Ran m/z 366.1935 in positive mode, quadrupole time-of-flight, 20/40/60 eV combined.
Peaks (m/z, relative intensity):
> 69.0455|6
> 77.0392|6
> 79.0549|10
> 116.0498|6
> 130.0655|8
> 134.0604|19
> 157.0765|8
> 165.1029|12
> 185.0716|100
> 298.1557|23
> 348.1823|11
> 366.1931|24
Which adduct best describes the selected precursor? [M+H]+
exact_mass_neutral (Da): 365.1852
Formula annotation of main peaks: 298.1557 C17H20N3O2+, 185.0716 C11H9N2O+, 134.0604 C8H8NO+
Q: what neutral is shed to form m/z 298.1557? C3H4N2
So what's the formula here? C20H23N5O2
RDBE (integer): 12
Functional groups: amide; alcohol; benzene ring; pyrazole
Top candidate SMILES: O=C(NC1CC(Cn2cccn2)CC1O)c1ccccc1Cn1cccn1
